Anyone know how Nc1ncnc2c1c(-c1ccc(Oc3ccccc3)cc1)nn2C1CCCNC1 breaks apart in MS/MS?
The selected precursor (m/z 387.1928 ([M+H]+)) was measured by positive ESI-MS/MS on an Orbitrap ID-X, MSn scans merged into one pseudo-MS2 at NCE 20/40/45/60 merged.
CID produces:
55.054 0.02 <C4H7+>; 56.049 0.10 <C3H6N+>; 65.039 0.12 <C5H5+>; 84.080 0.44 <C5H10N+>; 95.049 0.03 <C6H7O+>; 111.044 0.03; 181.051 0.13 <C10H5N4+>; 183.079 0.03; 184.074 0.10; 209.046 0.03 <C11H5N4O+>; 277.109 0.03 <C16H13N4O+>; 287.093 0.06 <C17H11N4O+>; 304.120 1.00 <C17H14N5O+>; 387.193 0.49 <C22H23N6O+>
